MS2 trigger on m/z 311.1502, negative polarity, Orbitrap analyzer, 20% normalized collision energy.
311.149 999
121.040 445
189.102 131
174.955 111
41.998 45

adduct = [M-H]-
neutral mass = 312.1586
formula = C17H20N4O2
fragments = 189.102 C11H13N2O-, 121.040 C6H5N2O-, 41.998 CNO-
groups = amide, phenol, aniline nitrogen, benzene ring, pyridine
smiles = c1(O)cc(N(CC)CC)ccc1C=NNC(=O)c1ccncc1
